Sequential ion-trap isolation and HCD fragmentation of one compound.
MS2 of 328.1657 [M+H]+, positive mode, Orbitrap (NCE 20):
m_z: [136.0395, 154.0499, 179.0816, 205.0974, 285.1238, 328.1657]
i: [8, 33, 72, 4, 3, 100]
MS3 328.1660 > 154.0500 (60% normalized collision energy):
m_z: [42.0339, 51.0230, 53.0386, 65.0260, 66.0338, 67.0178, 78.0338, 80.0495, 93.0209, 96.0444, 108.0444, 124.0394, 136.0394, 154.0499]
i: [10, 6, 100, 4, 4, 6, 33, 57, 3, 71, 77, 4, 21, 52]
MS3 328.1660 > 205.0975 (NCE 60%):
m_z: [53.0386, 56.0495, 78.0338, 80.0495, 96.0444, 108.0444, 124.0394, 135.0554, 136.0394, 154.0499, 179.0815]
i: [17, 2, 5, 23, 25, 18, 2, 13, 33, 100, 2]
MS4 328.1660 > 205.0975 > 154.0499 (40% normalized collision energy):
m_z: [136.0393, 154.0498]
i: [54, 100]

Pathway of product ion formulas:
C18H22N3O3+ -(C7H9NO)-> C11H13N2O2+
- Neutral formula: C18H21N3O3
- Connectivity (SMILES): COc1ccccc1N1CCN(C(=O)c2cccn(C)c2=O)CC1
